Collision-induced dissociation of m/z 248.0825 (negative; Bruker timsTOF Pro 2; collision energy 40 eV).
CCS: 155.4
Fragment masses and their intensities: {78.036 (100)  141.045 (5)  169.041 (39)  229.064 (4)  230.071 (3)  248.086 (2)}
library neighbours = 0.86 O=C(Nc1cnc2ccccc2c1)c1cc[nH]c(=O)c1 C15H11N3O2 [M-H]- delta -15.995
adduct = [M-H]-
candidate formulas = C15H11N3O (-1.7 ppm), C10H11F4N3 (+3.5 ppm), C9H16ClF4N (-3.9 ppm); 13 CHNOPSFCl formulas within 10 ppm
formula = C15H11N3O
fragments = 169.041 C10H5N2O-; 141.045 C9H5N2-; 78.036 C5H4N-
groups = amide; benzene ring; pyridine
smiles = O=C(Nc1cccc2ncccc12)c1cccnc1
